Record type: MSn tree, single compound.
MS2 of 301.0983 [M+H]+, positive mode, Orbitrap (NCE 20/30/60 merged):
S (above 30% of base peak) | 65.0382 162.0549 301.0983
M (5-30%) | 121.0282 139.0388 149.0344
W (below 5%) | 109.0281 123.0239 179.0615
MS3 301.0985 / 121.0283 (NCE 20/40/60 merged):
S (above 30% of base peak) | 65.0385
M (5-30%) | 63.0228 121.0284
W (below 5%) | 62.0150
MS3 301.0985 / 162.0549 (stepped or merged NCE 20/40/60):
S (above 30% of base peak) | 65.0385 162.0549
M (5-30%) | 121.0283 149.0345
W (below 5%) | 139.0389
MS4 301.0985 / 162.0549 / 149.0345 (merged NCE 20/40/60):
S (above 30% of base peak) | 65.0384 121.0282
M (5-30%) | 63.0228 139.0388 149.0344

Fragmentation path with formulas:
C16H14FN2O3+, minus C9H9FN2O gives C7H5O2+
C16H14FN2O3+, minus C7H6FNO gives C9H8NO2+
FORMULA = C16H13FN2O3
SMILES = CC(=NNC(=O)c1cccc(F)c1)c1ccc2c(c1)OCO2
